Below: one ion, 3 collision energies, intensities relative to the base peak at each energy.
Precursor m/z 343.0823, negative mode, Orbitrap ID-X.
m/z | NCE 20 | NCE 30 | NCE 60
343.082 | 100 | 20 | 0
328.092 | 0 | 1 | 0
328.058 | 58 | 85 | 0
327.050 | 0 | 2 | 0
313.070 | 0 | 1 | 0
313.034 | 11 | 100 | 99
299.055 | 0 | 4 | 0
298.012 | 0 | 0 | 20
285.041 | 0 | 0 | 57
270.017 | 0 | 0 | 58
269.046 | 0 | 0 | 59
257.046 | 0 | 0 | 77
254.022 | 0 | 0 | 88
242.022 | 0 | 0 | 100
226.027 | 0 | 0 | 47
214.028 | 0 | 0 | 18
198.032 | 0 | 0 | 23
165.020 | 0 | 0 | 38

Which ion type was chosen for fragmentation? [M-H]-
Which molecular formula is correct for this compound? C18H16O7
Assigned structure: COc1cc(O)c2c(=O)c(OC)c(-c3ccc(OC)c(O)c3)oc2c1
Compound: Ayanin
